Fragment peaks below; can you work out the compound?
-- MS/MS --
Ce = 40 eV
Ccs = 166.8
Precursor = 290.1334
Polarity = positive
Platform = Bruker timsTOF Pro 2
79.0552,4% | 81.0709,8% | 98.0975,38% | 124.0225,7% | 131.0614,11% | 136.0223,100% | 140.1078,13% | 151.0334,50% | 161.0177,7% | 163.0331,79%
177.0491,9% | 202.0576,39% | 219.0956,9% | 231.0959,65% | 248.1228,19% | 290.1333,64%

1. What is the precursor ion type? [M+H]+
2. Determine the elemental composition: C15H19N3OS
3. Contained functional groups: amide, aniline nitrogen, benzene ring, piperidine
4. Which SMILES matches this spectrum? CC(=O)NCC1CCN(c2snc3ccccc23)CC1
